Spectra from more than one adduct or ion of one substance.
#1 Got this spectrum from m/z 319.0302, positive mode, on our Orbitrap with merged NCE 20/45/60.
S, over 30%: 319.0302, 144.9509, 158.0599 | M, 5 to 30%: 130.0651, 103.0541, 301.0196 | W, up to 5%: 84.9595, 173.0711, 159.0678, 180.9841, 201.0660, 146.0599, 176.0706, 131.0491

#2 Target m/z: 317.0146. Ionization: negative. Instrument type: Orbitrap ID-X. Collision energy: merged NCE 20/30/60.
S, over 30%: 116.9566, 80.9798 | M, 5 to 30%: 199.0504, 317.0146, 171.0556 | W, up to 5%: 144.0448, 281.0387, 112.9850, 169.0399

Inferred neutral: 318.0229 from 319.0302 as [M+H]+, 318.0219 from 317.0146 as [M-H]-
Which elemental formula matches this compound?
C15H11ClN2O2S
Give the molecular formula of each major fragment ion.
from the [M+H]+ precursor, 301.0196 C15H10ClN2OS+; 173.0711 C10H9N2O+; 158.0599 C10H8NO+; 144.9509 C5H2ClOS+; 130.0651 C9H8N+
Proposed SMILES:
c1cc(-c2cncc(CNC(=O)c3ccc(Cl)s3)c2)co1
